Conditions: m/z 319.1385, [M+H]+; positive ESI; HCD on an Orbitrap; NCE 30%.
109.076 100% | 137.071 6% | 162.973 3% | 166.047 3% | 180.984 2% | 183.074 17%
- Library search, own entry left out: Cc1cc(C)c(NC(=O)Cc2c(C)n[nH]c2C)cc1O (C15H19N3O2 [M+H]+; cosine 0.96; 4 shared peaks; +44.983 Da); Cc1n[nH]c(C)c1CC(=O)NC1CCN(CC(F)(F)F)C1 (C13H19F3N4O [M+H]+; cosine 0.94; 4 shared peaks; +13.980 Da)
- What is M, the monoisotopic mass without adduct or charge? 318.1304
- Candidate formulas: C12H24F2O5S (-0.1 ppm), C13H17F3N4O2 (+2.7 ppm), C15H23FO4S (+3.5 ppm); 24 CHNOPSFCl formulas within 5 ppm
- Neutral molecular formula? C13H17F3N4O2
- What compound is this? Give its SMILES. CC(C(=O)N1CC(C(N)=O)C(C(F)(F)F)C1)c1cnn(C)c1
- Proper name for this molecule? rac-(3R,4R)-1-[2-(1-methyl-1H-pyrazol-4-yl)propanoyl]-4-(trifluoromethyl)pyrrolidine-3-carboxamide
